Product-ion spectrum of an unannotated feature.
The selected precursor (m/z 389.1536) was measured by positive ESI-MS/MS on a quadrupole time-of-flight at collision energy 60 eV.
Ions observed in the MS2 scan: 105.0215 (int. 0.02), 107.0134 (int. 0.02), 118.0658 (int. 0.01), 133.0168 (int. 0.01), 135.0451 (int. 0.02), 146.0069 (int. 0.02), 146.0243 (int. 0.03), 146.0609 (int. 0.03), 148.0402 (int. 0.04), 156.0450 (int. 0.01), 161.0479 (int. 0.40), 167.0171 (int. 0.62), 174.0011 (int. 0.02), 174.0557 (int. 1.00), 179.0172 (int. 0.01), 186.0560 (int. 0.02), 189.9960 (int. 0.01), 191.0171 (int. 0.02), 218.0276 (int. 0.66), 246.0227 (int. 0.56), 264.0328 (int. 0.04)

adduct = [M+H]+
neutral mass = 388.1457
precursor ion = C20H25N2O4S+
formula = C20H24N2O4S
groups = amide, alcohol, benzene ring, piperidine, thiazole
smiles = c1cc(-c2nc(C(=O)N3CCC(O)(CCC)CC3)cs2)cc2c1OCCO2
